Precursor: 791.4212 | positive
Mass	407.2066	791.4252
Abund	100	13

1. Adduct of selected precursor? [2M+Na]+
2. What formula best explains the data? C21H28N4O3
3. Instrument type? Bruker timsTOF Pro 2
4. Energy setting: 20 eV
5. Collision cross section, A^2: 282.0
